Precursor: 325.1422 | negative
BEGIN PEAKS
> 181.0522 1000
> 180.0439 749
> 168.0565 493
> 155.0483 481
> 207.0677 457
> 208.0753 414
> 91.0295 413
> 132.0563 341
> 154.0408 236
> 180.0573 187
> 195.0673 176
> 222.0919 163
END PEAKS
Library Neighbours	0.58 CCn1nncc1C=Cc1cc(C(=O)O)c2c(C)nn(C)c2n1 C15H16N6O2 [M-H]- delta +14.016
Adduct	[M-H]-
Formula	C16H18N6O2
Smiles	C(=O)(O)c1cc(C=Cc2cn(C)nn2)nc2c1cnn2C(C)CC
Instrument	Bruker timsTOF Pro 2
Collision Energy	60 eV
Ccs	268.3
